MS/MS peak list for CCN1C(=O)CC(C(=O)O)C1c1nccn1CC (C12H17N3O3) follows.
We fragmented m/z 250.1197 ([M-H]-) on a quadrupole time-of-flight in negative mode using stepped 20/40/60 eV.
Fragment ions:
{"x": [81.045, 106.053, 107.061, 135.093, 178.098, 250.119], "ab": [16, 22, 100, 57, 37, 96]}
Ion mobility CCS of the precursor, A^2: 170.3
